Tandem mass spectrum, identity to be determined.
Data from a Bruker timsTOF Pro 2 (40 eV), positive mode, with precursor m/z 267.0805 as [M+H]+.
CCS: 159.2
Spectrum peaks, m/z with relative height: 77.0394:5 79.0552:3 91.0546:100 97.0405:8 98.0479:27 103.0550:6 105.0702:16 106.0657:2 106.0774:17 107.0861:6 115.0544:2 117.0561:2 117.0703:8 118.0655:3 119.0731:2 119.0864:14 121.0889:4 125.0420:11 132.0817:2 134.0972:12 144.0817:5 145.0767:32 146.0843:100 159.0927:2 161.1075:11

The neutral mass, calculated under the [M+H]+ assumption, is 267.0805 - 1.0073 = 266.0732 Da.
32 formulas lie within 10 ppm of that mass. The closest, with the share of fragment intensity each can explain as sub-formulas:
C7H9F3N6O2 -2.6 ppm, 94%
C12H14N2O3S +2.7 ppm, 100%
C8H13F2N4O2P -4.5 ppm, 99%
C10H11FN6S -6.7 ppm, 91%
C5H14F3N4O3P -8.8 ppm, 96%
Parsimony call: C12H14N2O3S (+2.7 ppm, RDBE 7) beats C8H13F2N4O2P, which covers the fragments equally but needs more heteroatom kinds.
Sub-formulas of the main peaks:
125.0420 C7H9S+, loss of C5H6N2O3
106.0774 C8H10+, loss of C4H5N2O3S
105.0702 C8H9+, loss of C4H6N2O3S
103.0550 C8H7+, loss of C4H8N2O3S
98.0479 C4H6N2O+, loss of C8H9O2S
97.0405 C4H5N2O+, loss of C8H10O2S
91.0546 C7H7+, loss of C5H8N2O3S
Portions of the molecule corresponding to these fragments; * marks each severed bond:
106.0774 *c1ccc(C)cc1C
105.0702 *c1ccc(C)cc1C
103.0550 *c1ccc(C)cc1C
98.0479 *Cc1noc(C)n1
Compound: c1(C)ccc(S(=O)(=O)Cc2noc(C)n2)c(C)c1; Formula: C12H14N2O3S
